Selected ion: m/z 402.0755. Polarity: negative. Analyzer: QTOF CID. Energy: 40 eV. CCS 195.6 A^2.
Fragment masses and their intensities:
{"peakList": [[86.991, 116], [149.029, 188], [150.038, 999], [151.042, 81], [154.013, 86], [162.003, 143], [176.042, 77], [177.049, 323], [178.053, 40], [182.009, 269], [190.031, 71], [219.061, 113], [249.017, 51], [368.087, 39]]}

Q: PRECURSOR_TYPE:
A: [M-H]-
Q: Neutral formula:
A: C19H18FN3O2S2
Q: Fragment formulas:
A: 182.009 C8H5FNOS-; 177.049 C9H9N2S-; 150.038 C8H8NS-
Q: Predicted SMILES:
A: O=C(CSCc1nc2sc3c(c2c(=O)[nH]1)CCCC3)Nc1ccc(F)cc1
